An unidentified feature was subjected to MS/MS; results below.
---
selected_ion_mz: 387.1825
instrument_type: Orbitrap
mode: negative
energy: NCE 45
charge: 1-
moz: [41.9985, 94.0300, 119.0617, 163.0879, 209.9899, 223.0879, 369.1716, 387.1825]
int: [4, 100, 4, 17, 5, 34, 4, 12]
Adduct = [M-H]-
Formula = C23H24N4O2
Groups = amide, aniline nitrogen, benzene ring, pyridine, morpholine
Smiles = Cc1ccc(Cc2ccccn2)cc1NC(=O)c1cncc(N2CCOCC2)c1
